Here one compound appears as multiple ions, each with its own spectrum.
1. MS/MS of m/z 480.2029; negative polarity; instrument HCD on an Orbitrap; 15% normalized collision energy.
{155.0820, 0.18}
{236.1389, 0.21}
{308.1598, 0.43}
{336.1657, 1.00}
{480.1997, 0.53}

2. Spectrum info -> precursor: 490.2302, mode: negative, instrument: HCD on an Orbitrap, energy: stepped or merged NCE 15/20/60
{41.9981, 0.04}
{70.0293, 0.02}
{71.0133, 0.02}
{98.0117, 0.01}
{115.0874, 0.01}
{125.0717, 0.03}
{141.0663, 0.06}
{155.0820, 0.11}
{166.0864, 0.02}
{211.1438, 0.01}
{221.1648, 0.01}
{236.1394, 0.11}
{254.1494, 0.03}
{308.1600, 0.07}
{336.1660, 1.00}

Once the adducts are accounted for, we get 445.2335 from 480.2029 as [M+Cl]-, 445.2320 from 490.2302 as [M+HCOO]-.
Formula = C22H31N5O5
Fragments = from the [M+Cl]- precursor, 155.0820 C7H11N2O2-
Smiles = CC(C)CC(NC(=O)OCc1ccccc1)C(=O)NC(C(=O)NCC(=O)C=[N+]=[N-])C(C)C
Name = Z-Lvg-chn2
